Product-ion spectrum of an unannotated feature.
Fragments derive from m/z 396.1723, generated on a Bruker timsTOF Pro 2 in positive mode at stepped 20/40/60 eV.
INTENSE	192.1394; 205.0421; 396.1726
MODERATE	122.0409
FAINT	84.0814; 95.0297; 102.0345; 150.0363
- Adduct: [M+H]+
- Formula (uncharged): C22H22FN3O3
- Give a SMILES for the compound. COc1cccc(C2CCN(C(=O)c3nn(-c4ccccc4F)cc3O)CC2)c1
